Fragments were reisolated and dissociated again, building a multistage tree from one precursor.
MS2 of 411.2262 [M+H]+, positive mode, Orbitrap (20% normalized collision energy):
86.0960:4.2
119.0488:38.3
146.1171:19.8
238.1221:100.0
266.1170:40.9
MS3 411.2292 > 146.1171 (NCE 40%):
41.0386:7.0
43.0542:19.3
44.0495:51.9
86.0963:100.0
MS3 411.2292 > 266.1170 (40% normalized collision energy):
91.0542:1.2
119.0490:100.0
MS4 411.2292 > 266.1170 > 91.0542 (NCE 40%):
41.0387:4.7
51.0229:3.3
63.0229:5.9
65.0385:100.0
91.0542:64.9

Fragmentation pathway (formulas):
C24H31N2O4+ -(C17H15NO2)-> C7H16NO2+
C24H31N2O4+ -(C7H15NO2)-> C17H16NO2+ -(C10H9NO2)-> C7H7+
{"formula": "C24H30N2O4", "smiles": "COC(=O)C(CC(C)C)NC(=O)C(Cc1ccccc1)NC(=O)c1ccc(C)cc1"}
